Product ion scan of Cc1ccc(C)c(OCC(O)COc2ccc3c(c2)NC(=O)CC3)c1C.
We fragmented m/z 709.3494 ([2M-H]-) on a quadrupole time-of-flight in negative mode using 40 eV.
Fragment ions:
354.1713:100[C21H24NO4-] 162.0563:82[C9H8NO2-] 218.0816:51[C12H12NO3-] 135.0821:14[C9H11O-] 120.0473:2[C7H6NO-]
